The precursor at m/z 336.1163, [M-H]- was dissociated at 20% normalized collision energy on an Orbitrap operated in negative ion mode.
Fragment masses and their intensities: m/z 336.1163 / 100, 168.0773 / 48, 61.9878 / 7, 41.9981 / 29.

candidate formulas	C16H17F2N3O3 (-0.7 ppm), C12H16FN9S (+0.7 ppm), C8H19ClF3N7O2 (-1.5 ppm), C10H18F2N7O2P (+2.4 ppm), C12H24N3O4PS (+3.2 ppm); 31 CHNOPSFCl formulas within 5 ppm
formula	C16H17F2N3O3
fragments	168.0773 C7H10N3O2-; 41.9981 CNO-
smiles	O=C(CCc1cccc(F)c1F)N1CCCC(c2n[nH]c(=O)o2)C1
